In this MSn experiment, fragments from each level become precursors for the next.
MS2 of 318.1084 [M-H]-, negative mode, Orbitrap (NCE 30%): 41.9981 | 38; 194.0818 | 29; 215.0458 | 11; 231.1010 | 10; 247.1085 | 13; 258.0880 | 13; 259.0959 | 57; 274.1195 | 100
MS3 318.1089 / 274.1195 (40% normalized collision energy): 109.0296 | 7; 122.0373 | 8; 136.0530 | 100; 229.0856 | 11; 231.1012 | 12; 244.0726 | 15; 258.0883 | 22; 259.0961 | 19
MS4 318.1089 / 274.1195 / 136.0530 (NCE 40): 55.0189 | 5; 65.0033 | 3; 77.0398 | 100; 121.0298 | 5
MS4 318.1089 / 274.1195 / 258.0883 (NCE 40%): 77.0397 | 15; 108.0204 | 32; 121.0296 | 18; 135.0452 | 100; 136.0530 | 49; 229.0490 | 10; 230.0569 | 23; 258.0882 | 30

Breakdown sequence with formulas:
C15H16N3O5-, minus CO2 gives C14H16N3O3-, minus C6H8N3O gives C8H8O2-
C15H16N3O5-, minus CO2 gives C14H16N3O3-, minus CH4 gives C13H12N3O3-
{"formula": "C15H17N3O5", "smiles": "COc1cc(C(=O)Nc2cnn(CC(=O)O)c2)cc(OC)c1C"}
